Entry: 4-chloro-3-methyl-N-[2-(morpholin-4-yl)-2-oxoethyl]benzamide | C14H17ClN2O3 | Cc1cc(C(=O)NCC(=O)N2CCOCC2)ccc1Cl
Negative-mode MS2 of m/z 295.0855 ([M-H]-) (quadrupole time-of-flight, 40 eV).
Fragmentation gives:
116.057	4
125.016	100	C7H6Cl-
144.046	6	C9H6NO-
146.061	19	C9H8NO-
164.027	89	C9H7ClN-
180.023	5	C9H7ClNO-
182.038	33	C9H9ClNO-
208.016	31	C10H7ClNO2-
226.024	2
